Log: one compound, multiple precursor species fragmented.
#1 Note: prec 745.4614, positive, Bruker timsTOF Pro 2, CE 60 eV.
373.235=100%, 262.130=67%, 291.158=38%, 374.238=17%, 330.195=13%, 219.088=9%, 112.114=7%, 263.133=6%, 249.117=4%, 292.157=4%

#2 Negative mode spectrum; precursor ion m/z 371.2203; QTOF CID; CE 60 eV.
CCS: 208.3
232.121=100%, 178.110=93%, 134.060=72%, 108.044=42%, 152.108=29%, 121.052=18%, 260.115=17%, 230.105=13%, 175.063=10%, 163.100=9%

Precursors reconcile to 372.2271 from 745.4614 as [2M+H]+; 372.2276 from 371.2203 as [M-H]-.
State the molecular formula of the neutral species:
C19H28N6O2
Major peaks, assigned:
from the [M-H]- precursor, 232.121 C11H14N5O-, 178.110 C8H12N5-, 152.108 C9H14NO-, 134.060 C8H8NO-, 108.044 C6H6NO-
Structure, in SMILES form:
O=C(Nc1cnc(N2CCNCC2)nc1)C1CC(=O)N(C2CCCCC2)C1
